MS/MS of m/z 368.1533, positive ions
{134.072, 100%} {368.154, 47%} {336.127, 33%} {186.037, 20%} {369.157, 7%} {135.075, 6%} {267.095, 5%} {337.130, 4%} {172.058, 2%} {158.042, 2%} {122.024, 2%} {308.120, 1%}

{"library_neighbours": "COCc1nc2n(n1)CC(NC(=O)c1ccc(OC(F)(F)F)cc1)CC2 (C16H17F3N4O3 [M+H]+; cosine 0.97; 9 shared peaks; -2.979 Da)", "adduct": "[M+H]+", "formula": "C16H19F2N5O3", "fragments": "336.127 C15H16F2N5O2+; 186.037 C8H6F2NO2+", "rdbe": "9", "groups": "amide, methoxy, pyridine", "smiles": "COCc1nc2n(n1)CC(NC(=O)c1ccc(OCC(F)F)nc1)CC2", "instrument": "Bruker timsTOF Pro 2", "collision_energy": "20/40/60 eV combined", "ccs": "193.1"}
